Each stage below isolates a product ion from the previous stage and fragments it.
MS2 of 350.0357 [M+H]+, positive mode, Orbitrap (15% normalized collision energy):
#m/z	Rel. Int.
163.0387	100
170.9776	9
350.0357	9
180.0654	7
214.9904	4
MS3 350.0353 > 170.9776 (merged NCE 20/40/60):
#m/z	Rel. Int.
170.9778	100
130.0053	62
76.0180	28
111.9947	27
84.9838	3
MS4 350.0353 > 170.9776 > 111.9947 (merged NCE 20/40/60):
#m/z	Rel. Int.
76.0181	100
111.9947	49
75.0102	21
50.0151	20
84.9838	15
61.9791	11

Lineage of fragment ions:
C15H13ClN3O3S+ -(C9H9NO3)-> C6H4ClN2S+ -(CHNS)-> C5H3ClN+
1. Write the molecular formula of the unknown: C15H12ClN3O3S
2. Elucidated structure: S=C(NC(=O)c1ccc2c(c1)OCCO2)Nc1ccc(Cl)cn1
